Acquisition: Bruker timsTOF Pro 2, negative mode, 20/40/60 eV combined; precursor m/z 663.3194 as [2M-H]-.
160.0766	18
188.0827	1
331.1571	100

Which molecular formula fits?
C20H20N4O
Fragment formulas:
331.1571 C20H19N4O-; 160.0766 C10H10NO-
Which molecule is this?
N-[(5-methyl-1H-1,2,4-triazol-3-yl)(phenyl)methyl]-2-phenylcyclopropane-1-carboxamide
Molecular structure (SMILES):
Cc1nc(C(NC(=O)C2CC2c2ccccc2)c2ccccc2)n[nH]1
